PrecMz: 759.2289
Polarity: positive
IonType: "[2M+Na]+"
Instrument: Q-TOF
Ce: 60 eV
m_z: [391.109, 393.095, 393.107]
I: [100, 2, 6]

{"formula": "C20H20N2O3S"}
